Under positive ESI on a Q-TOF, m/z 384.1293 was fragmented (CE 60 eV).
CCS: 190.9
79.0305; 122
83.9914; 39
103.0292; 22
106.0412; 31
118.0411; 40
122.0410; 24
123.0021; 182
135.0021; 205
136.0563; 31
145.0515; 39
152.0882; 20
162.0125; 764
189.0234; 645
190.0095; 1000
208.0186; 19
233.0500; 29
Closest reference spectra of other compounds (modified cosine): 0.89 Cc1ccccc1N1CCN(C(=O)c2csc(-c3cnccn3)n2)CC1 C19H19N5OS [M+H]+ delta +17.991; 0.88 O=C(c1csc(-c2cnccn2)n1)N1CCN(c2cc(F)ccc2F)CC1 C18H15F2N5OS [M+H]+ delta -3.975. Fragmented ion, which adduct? [M+H]+. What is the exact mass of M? 383.1216. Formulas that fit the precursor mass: C21H22ClN3S (-0.7 ppm), C19H18FN5OS (+1.1 ppm), C15H24Cl2F5N (+3.7 ppm); 120 CHNOPSFCl formulas within 10 ppm. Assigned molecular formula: C19H18FN5OS. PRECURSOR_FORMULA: C19H19FN5OS+. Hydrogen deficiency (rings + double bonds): 13. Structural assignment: CC1CN(c2ccccc2F)CCN1C(=O)c1csc(-c2cnccn2)n1.
